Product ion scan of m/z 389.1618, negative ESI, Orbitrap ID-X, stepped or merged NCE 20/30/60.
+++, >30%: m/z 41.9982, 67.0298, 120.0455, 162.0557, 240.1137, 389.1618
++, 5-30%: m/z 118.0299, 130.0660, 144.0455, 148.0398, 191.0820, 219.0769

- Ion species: [M-H]-
- Formula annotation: C22H22N4O3
- Resolved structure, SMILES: CC1Oc2ccccc2N(CC(=O)NCc2ccccc2Cn2ccnc2)C1=O
